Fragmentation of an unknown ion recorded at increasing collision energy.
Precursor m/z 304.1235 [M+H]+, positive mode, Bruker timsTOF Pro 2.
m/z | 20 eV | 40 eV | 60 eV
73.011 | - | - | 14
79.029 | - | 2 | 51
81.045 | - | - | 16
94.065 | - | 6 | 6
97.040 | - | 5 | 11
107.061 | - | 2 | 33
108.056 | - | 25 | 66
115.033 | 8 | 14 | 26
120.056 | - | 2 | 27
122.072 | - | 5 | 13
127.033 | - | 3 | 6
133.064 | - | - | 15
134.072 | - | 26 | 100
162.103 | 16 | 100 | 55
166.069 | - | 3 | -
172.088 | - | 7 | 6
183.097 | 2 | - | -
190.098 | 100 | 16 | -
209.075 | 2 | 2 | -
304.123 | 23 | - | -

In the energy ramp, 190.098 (C10H12N3O+) starts as the base peak and 134.072 (C7H8N3+) ends as it.
FRAGMENTS: 190.098 C10H12N3O+; 162.103 C9H12N3+; 134.072 C7H8N3+; 122.072 C6H8N3+; 120.056 C6H6N3+; 115.033 C4H7N2S+; 108.056 C5H6N3+; 107.061 C6H7N2+
FORMULA: C14H17N5OS
SMILES: Cc1cnc(NC(=O)C2CCCN(c3cnccn3)C2)s1
